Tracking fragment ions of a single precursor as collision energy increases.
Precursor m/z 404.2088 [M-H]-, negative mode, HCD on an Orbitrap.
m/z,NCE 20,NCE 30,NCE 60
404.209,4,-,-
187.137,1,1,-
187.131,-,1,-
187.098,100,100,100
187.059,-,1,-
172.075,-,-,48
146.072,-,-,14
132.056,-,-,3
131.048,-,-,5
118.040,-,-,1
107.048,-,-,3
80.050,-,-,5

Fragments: 187.098 C10H11N4-, 172.075 C9H8N4-, 146.072 C8H8N3-
Formula: C23H27N5O2
Smiles: COc1cccc(CC2CCCN2C(=O)Nc2ccc(-n3nc(C)cc3C)nc2)c1
